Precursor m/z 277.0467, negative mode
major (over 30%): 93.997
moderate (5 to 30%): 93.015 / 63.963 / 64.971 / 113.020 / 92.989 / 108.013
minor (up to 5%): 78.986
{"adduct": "[M-H]-", "formula": "C10H12F2N2O3S", "rdbe": "5", "smiles": "CNS(=O)(=O)CCNC(=O)c1cc(F)ccc1F", "instrument": "Bruker timsTOF Pro 2", "collision_energy": "40 eV", "ccs": "155.2"}
